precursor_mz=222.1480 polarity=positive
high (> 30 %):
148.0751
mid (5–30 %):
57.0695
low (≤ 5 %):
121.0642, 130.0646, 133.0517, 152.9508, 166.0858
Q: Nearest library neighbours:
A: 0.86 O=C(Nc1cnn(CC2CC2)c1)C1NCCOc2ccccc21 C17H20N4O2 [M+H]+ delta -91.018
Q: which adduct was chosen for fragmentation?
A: [M+H-H2O]+
Q: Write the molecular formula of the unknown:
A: C13H21NO3
Q: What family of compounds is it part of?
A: Benzyl alcohols
Q: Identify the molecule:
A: Salbutamol
Q: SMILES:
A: CC(C)(C)NCC(O)c1ccc(O)c(CO)c1
Q: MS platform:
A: Orbitrap ID-X
Q: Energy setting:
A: NCE 30%
